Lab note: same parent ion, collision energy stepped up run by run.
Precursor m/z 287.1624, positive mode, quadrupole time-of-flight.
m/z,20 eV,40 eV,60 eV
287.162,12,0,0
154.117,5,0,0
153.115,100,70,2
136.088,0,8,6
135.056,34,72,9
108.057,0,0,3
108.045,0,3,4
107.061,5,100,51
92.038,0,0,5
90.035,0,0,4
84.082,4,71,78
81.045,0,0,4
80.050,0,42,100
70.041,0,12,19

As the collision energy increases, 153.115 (C7H13N4+) gives way to 80.050 (C5H6N+) as the dominant ion.
Adduct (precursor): [M+H]+. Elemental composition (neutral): C14H18N6O. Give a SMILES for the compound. C1CCN(C(=O)c2c[nH]nc2C2CC2)C(c2nnc[nH]2)C1. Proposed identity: 1-(3-cyclopropyl-1H-pyrazole-4-carbonyl)-2-(4H-1,2,4-triazol-3-yl)piperidine.
